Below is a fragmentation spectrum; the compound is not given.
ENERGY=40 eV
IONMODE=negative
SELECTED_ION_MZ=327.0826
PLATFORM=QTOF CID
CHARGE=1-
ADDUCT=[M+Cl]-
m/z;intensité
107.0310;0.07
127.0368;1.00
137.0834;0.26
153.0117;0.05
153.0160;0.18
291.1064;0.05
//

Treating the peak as [M+Cl]- leaves a neutral of 327.0826 - 34.9694 = 292.1132 Da.
31 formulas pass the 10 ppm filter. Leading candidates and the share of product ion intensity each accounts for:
C14H14F2N4O -1.3 ppm, 100%
C7H11F3N10 +4.0 ppm, 100%
C9H12N10O2 -4.4 ppm, 96%
Both C14H14F2N4O and C7H11F3N10 account for the product ions equally. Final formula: C14H14F2N4O (-1.3 ppm, RDBE 9).
What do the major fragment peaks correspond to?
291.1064 C14H13F2N4O-, loss of hydrogen chloride (ClH)
153.0160 C8H3F2O-, loss of C6H11ClN4
137.0834 C6H9N4-, loss of C8H5ClF2O
127.0368 C7H5F2-, loss of C7H9ClN4O
These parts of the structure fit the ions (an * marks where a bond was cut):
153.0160 *C(=O)Cc1ccc(F)c(F)c1
137.0834 *Nc1nnc2n1CCCC2
127.0368 *Cc1ccc(F)c(F)c1
Identification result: 2-(3,4-difluorophenyl)-N-{5H,6H,7H,8H-[1,2,4]triazolo[4,3-a]pyridin-3-yl}acetamide (C14H14F2N4O) with SMILES O=C(Cc1ccc(F)c(F)c1)Nc1nnc2n1CCCC2.
